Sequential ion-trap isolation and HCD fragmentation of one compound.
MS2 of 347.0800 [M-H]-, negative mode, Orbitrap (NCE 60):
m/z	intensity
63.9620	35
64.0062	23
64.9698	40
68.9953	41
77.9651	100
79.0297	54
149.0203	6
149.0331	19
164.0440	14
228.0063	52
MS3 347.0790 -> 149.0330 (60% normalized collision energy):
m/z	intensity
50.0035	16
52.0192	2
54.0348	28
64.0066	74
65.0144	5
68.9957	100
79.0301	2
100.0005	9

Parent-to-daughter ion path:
C13H14F3N4O2S- -(C8H10N2O2S)-> C5H4F3N2-
1. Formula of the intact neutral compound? C13H15F3N4O2S
2. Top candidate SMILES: Cn1nc(C(F)(F)F)cc1S(=O)(=O)NCCCc1ccccn1
